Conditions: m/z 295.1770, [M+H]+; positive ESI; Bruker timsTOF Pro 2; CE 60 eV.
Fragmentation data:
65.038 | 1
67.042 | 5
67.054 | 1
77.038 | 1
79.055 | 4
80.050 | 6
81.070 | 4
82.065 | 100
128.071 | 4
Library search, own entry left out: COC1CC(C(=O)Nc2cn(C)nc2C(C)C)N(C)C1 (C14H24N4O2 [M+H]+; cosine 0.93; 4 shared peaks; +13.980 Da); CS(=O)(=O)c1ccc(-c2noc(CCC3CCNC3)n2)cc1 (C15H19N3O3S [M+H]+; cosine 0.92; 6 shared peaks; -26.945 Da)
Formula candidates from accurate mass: C14H22N4O3 (+1.8 ppm), C8H23N8O2P (+5.3 ppm), C12H19FN8 (-6.6 ppm), C14H22F4N2 (-7.4 ppm); 13 CHNOPSFCl formulas within 10 ppm
What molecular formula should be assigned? C14H22N4O3
Give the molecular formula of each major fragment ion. 128.071 C6H10NO2+; 82.065 C5H8N+; 81.070 C6H9+; 80.050 C5H6N+; 79.055 C6H7+; 67.042 C4H5N+
Candidate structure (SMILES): CC(C)CCC(=O)NC1CC(C(=O)O)CC1n1ccnn1
